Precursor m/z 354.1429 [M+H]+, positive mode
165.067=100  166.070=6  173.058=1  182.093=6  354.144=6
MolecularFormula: C17H18F3N3O2
Main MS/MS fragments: 182.093 C8H12N3O2+, 165.067 C8H9N2O2+
SMILES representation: c1cccc(C(C)(NC(=O)c2nn3c(c2C)OCCC3)C(F)(F)F)c1
Instrument: Bruker timsTOF Pro 2
Collision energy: 20 eV
CCS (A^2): 178.0
